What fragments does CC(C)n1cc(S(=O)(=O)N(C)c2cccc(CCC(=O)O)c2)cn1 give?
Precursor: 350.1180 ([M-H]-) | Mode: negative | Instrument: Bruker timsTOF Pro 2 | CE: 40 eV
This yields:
strong [above 30% of base peak]: [109.0776 [C6H9N2-]; 173.0387 [C6H9N2O2S-]; 235.0547 [C11H11N2O2S-]; 129.9840 [C3H2N2O2S-]; 81.0587; 145.0200; 279.1179; 102.9731; 132.0812 [C9H10N-]; 133.0889]
medium [5-30%]: [101.9653; 350.1200 [C16H20N3O4S-]; 105.0585 [C7H7N-]; 237.0699; 264.0810 [C12H14N3O2S-]]
CCS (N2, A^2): 176.9
